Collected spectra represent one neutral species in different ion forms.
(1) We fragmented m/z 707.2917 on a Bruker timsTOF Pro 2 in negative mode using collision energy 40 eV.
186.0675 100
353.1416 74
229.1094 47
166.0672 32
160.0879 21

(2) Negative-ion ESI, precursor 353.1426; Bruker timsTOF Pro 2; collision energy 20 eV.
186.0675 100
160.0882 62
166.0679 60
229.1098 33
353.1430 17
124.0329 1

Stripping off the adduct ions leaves 354.1495 from 707.2917 as [2M-H]-; 354.1499 from 353.1426 as [M-H]-.
formula	C19H19FN4O2
fragments	from the [M-H]- precursor, 229.1098 C12H13N4O-; 186.0675 C10H8N3O-; 166.0679 C9H9FNO-; 160.0882 C9H10N3-
smiles	Cc1cccc2[nH]c(CNC(=O)N3CCOc4cc(F)ccc4C3)nc12
